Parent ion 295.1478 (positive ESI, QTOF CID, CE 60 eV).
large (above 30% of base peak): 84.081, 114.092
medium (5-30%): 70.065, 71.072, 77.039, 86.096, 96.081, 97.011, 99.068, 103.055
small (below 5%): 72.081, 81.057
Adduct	[M+H]+
Formula	C15H22N2O2S
Name	2-(2-methylmorpholin-4-yl)-1-[2-(thiophen-2-yl)pyrrolidin-1-yl]ethan-1-one
Smiles	c1ccsc1C1CCCN1C(=O)CN1CCOC(C)C1
